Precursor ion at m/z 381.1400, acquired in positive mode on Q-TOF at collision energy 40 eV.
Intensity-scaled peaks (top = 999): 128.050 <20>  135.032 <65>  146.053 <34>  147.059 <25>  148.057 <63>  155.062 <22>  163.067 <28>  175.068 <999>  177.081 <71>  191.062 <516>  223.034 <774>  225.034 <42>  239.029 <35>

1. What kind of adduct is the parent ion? [M+H]+
2. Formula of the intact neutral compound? C17H21FN4O3S
3. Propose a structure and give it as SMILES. Cc1cnn(-c2ccc(S(=O)(=O)NC3CCN(C(C)C)C3=O)cc2F)c1
